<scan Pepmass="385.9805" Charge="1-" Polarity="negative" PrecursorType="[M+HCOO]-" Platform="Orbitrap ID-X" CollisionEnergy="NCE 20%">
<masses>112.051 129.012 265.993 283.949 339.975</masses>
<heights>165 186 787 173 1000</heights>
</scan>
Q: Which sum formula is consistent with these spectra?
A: C12H12BrN3O2S
Q: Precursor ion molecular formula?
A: C13H13BrN3O4S-
Q: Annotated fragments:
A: 339.975 C12H11BrN3O2S-, 283.949 C9H7BrN3OS-, 129.012 C4H5N2OS-
Q: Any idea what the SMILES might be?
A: S(CC(=O)Nc1cccc(Br)c1)c1nnc(CC)o1
Q: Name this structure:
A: N-(3-bromophenyl)-2-[(5-ethyl-1,3,4-oxadiazol-2-yl)sulfanyl]acetamide
